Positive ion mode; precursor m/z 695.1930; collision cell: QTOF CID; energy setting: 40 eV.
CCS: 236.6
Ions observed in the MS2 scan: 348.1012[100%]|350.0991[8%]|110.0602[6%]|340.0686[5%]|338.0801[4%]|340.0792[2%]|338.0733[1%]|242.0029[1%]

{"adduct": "[2M+H]+", "formula": "C16H17N3O4S", "fragments": "348.1012 C16H18N3O4S+; 110.0602 C6H8NO+", "smiles": "n1oc(CCc2c(C)noc2C)nc1-c1ccc(S(C)(=O)=O)cc1"}
